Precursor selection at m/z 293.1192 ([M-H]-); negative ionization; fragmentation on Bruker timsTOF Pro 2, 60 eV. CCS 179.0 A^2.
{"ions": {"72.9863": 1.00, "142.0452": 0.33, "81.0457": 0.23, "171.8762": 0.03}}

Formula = C12H18N6OS
Precursor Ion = C12H17N6OS-
Fragments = 142.0452 C5H8N3S-, 81.0457 C4H5N2-
Smiles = CCCc1nnc(NC(=O)Nc2cnn(CCC)c2)s1
